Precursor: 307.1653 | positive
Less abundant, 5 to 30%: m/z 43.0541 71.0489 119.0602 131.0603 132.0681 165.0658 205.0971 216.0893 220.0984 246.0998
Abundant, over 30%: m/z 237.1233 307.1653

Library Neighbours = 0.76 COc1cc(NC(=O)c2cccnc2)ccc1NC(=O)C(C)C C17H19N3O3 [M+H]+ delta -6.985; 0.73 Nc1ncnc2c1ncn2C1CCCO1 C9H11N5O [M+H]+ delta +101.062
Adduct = [M+H]+
Formula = C16H22N2O4
Fragments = 246.0998 C13H14N2O3+; 237.1233 C12H17N2O3+; 205.0971 C11H13N2O2+; 165.0658 C8H9N2O2+; 71.0489 C4H7O+
Rdbe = 7
Smiles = CCCC(=O)Nc1cc(C(=O)OC)ccc1N1CCOCC1
Name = methyl 3-(butyrylamino)-4-(4-morpholinyl)benzoate
Instrument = Orbitrap ID-X, MSn scans merged into one pseudo-MS2
Collision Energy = merged NCE 20/30/40/60
